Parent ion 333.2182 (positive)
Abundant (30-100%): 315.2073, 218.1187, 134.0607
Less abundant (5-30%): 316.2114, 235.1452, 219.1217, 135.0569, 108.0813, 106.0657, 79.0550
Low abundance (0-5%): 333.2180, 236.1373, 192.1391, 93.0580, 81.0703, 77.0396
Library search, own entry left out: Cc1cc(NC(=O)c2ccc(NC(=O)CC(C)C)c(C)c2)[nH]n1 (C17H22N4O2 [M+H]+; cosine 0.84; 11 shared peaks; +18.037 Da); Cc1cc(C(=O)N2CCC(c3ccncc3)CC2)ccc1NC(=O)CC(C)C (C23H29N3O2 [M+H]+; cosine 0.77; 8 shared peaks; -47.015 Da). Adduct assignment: [M+H]+. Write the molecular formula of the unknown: C19H28N2O3. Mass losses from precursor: H2O (water) to 315.2073. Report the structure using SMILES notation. Cc1cc(C(=O)NCCC2(O)CCC2)ccc1NC(=O)CC(C)C. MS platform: Bruker timsTOF Pro 2. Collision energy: stepped 20/40/60 eV. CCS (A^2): 192.9.
